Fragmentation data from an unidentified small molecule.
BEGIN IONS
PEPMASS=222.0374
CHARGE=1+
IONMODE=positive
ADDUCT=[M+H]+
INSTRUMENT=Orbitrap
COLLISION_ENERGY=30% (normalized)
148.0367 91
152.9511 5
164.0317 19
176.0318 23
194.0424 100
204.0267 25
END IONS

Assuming [M+H]+, what neutral mass results? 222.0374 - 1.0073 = 221.0301 Da.
Got 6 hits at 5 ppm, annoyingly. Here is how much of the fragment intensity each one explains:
C8H6F3NO3 +0.7 ppm, 98%
C14H7NS +0.9 ppm, 0%
C5H11Cl2F2N3 +1.4 ppm, 0%
Fragment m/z 194.0424 (C7H7F3NO2+) is derivable from C8H6F3NO3 only; C14H7NS lacks the atoms for it.
Fragment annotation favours C8H6F3NO3, with a +0.7 ppm error and RDBE of 5.
Explained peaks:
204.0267 C8H5F3NO2+, loss of water (H2O)
194.0424 C7H7F3NO2+, loss of carbon monoxide (CO)
176.0318 C7H5F3NO+, loss of formic acid (or H2O + CO) (CH2O2)
164.0317 C6H5F3NO+, loss of C2H2O2
148.0367 C6H5F3N+, loss of C2H2O3
Suggested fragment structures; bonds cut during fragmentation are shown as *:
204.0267 *C(=O)Cn1cc(C(F)(F)F)ccc1=O
176.0318 *Cn1cc(C(F)(F)F)ccc1=O
164.0317 *n1cc(C(F)(F)F)ccc1=O
It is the C8H6F3NO3 compound drawn as O=C(O)Cn1cc(C(F)(F)F)ccc1=O.
